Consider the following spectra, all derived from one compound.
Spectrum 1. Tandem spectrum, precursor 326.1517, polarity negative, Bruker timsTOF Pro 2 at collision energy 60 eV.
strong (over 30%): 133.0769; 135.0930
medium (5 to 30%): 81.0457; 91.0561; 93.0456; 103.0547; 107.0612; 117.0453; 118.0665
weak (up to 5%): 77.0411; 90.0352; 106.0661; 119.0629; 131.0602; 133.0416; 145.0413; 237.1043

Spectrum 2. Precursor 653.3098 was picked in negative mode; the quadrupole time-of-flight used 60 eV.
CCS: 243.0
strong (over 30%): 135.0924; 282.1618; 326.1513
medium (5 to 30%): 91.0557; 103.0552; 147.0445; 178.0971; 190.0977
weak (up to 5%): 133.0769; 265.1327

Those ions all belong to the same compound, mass 327.1590 from 326.1517 as [M-H]-; 327.1585 from 653.3098 as [2M-H]-.
1. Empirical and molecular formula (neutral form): C18H21N3O3
2. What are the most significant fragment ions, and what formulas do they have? from the [2M-H]- precursor, 326.1513 C18H20N3O3-, 282.1618 C17H20N3O-, 178.0971 C9H12N3O-, 147.0445 C9H7O2-, 135.0924 C8H11N2-
3. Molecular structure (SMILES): C1(C)CCn2ncc(C(=O)NC(Cc3ccccc3)C(=O)O)c2C1
